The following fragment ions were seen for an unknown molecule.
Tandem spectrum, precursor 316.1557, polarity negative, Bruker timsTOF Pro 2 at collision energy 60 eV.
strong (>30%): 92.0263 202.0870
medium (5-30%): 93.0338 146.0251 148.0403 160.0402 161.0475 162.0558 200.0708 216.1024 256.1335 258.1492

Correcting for [M-H]-, the parent compound comes out at 316.1557 + 1.0073 = 317.1630 Da.
Within 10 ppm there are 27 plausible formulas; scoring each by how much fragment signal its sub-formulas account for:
C18H23NO4 +0.8 ppm, 100%
C11H23N7O2S -1.3 ppm, 96%
C11H20FN7O3 +5.7 ppm, 96%
C14H19N7O2 +9.3 ppm, 100%
Tie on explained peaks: C18H23NO4 vs C14H19N7O2. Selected C18H23NO4 at +0.8 ppm, RDBE 8.
Fragment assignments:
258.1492 C16H20NO2-, loss of C2H2O2
202.0870 C12H12NO2-, loss of C6H10O2
162.0558 C9H8NO2-, loss of C9H14O2
148.0403 C8H6NO2-, loss of C10H16O2
92.0263 C6H4O-, loss of C12H18NO3
Product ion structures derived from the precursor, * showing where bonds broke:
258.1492 *Oc1cccc(C(=O)N2CCCC(CC=CC)C2)c1
202.0870 *Oc1cccc(C(=O)N2CCCC(*)C2)c1
92.0263 *Oc1cccc(*)c1
Identification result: 2-{3-[3-(but-2-en-1-yl)piperidine-1-carbonyl]phenoxy}acetic acid (C18H23NO4) with SMILES CC=CCC1CCCN(C(=O)c2cccc(OCC(=O)O)c2)C1.
